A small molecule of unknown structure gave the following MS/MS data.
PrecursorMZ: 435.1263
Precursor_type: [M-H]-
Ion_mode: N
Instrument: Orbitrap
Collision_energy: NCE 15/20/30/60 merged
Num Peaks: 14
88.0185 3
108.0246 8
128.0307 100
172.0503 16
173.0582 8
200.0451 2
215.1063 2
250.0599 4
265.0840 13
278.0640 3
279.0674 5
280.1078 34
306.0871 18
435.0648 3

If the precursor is [M-H]-, then M = 435.1263 + 1.0073 = 436.1336 Da.
How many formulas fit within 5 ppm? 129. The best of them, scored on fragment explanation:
C17H19F2N8O2P -0.2 ppm, 100%
C16H15F3N10O2 +1.0 ppm, 100%
C15H22F2N6O5S -1.1 ppm, 98%
C12H25N10O2PS2 -1.2 ppm, 100%
C23H18F2N4O3 -2.6 ppm, 100%
Coverage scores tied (C23H18F2N4O3, C16H15F3N10O2); formula set to C23H18F2N4O3 (-2.6 ppm, RDBE 16).
Candidate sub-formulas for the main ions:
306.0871 C17H12N3O3-, loss of C6H5F2N
280.1078 C16H14N3O2-, loss of C7H3F2NO
173.0582 C9H7N3O-, loss of C14H10F2NO2
172.0503 C9H6N3O-, loss of C14H11F2NO2
128.0307 C6H4F2N-, loss of C17H13N3O3
Candidate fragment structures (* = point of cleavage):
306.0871 *C(=O)Nc1ccc2nc(C)n(-c3ccc(OC)cc3)c(=O)c2c1
280.1078 *Nc1ccc2nc(C)n(-c3ccc(OC)cc3)c(=O)c2c1
173.0582 *Nc1ccc2nc(C)n(*)c(=O)c2c1
172.0503 *Nc1ccc2nc(C)n(*)c(=O)c2c1
The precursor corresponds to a C23H18F2N4O3 species with structure COc1ccc(-n2c(C)nc3ccc(NC(=O)Nc4cc(F)ccc4F)cc3c2=O)cc1.
